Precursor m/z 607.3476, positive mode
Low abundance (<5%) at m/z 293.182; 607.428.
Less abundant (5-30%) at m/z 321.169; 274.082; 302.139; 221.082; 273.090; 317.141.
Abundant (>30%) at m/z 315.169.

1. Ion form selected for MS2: [2M+Na]+
2. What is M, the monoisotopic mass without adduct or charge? 292.1787
3. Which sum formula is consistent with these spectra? C16H24N2O3
4. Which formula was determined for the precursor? C32H48N4NaO6+
5. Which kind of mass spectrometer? Bruker timsTOF Pro 2
6. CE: 20/40 eV combined
7. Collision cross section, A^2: 236.2
